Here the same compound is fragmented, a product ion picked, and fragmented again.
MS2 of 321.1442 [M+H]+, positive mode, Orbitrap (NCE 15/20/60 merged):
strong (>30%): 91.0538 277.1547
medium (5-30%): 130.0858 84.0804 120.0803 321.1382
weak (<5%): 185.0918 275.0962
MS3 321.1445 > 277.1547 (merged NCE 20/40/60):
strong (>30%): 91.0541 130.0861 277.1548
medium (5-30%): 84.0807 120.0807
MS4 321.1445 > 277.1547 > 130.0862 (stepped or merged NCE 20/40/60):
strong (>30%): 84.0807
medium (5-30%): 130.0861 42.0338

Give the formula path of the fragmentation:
C16H21N2O5+ -(CO2)-> C15H21N2O3+ -(C9H9NO)-> C6H12NO2+
1. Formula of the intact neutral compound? C16H20N2O5
2. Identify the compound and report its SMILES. c1cccc(COC(=O)NCC(=O)N2CCCC2(C)C(=O)O)c1
